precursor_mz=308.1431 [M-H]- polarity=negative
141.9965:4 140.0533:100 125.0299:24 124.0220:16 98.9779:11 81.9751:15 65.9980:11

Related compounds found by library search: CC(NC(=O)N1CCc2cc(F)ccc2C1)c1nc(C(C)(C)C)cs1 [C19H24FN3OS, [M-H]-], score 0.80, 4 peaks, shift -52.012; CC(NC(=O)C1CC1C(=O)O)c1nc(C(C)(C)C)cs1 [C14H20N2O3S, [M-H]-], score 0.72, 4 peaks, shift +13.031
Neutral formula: C15H23N3O2S
Annotate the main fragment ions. 140.0533 C7H10NS-, 125.0299 C6H7NS-, 124.0220 C6H6NS-, 81.9751 C3NS-, 65.9980 C3NO-
Identify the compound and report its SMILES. CC(NC(=O)C1CCCC(=O)N1)c1nc(C(C)(C)C)cs1
Instrument: Orbitrap ID-X
Energy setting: NCE 60
